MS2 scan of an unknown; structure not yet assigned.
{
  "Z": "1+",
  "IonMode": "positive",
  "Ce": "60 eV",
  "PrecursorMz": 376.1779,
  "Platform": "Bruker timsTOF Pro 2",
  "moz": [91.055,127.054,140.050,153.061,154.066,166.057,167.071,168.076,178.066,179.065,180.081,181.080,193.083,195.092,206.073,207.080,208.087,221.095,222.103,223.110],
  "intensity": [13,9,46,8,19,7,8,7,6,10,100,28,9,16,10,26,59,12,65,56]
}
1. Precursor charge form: [M+H]+
2. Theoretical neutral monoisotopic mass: 375.1695
3. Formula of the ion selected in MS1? C21H22N5O2+
4. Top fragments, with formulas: 222.103 C14H12N3+, 208.087 C13H10N3+, 206.073 C13H8N3+
5. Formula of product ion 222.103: C14H12N3+
6. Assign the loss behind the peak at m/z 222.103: C7H10N2O2
7. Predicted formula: C21H21N5O2
8. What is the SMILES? O=C(c1cc(-c2ccccc2)nc2c1c(C)nn2C)N(C)Cc1cc(C)on1
9. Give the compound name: N,1,3-trimethyl-N-[(5-methyl-1,2-oxazol-3-yl)methyl]-6-phenyl-1H-pyrazolo[3,4-b]pyridine-4-carboxamide
